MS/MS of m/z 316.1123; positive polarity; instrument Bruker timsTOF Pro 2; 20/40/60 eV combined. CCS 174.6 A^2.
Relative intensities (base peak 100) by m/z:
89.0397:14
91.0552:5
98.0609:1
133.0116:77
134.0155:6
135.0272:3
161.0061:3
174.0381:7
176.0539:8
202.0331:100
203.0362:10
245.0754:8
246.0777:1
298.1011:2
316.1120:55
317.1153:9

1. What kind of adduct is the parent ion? [M+H]+
2. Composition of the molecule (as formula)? C16H17N3O2S
3. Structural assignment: N(C(=O)c1sc(C)nc1-c1ccccc1)C1CCN(C)C1=O
